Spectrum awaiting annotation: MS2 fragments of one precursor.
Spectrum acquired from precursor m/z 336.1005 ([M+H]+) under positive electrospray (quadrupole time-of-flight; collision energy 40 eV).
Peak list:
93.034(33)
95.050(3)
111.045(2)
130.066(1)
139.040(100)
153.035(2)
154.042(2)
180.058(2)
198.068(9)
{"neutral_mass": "335.0924", "precursor_ion": "C17H19ClNO4+", "fragments": "198.068 C10H13ClNO+, 139.040 C7H7O3+, 93.034 C6H5O+", "formula": "C17H18ClNO4", "rdbe": "9", "groups": "carboxylic acid; tertiary amine; benzene ring; morpholine; furan; aryl chloride", "smiles": "CC(c1ccc(C(=O)O)o1)N1CCOC(c2ccc(Cl)cc2)C1"}
